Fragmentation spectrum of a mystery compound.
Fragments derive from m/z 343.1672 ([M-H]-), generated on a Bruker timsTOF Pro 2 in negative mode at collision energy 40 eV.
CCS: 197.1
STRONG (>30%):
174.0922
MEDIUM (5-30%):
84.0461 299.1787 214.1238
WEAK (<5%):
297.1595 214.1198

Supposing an [M-H]- ion, M works out to 343.1672 + 1.0073 = 344.1745 Da.
Searched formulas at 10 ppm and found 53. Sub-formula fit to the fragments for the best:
C12H24N8O2S +0.5 ppm, 100%
C19H24N2O4 +2.5 ppm, 100%
C9H22F2N8O4 +3.7 ppm, 100%
C13H25N6O3P +5.5 ppm, 100%
Tied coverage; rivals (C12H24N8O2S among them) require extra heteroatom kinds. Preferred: C19H24N2O4, +2.5 ppm, RDBE 9.
Key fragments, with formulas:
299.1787 C18H23N2O2-, loss of carbon dioxide (CO2)
297.1595 C18H21N2O2-, loss of formic acid (or H2O + CO) (CH2O2)
214.1238 C14H16NO-, loss of C5H7NO3
174.0922 C11H12NO-, loss of C8H11NO3
84.0461 C4H6NO-, loss of C15H17NO3
Bond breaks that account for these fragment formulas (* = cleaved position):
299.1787 *C1(NC(=O)c2ccc(CN3CCCC3=O)cc2)CCCCC1
297.1595 *C1(NC(=O)c2ccc(CN3CCCC3=O)cc2)CCCCC1
214.1238 *Cc1ccc(C(=O)NC2(*)CCCCC2)cc1
174.0922 *c1ccc(CN2CCCC2=O)cc1
The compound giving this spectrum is 1-{4-[(2-oxopyrrolidin-1-yl)methyl]benzamido}cyclohexane-1-carboxylic acid, C19H24N2O4, SMILES O=C(NC1(C(=O)O)CCCCC1)c1ccc(CN2CCCC2=O)cc1.
